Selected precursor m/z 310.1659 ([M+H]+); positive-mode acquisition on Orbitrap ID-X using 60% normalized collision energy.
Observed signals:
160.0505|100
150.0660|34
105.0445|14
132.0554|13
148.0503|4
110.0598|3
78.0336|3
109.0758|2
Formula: C17H19N5O. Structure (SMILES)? Cc1[nH]nc2ncc(C(=O)N(Cc3ccccn3)C(C)C)cc12.
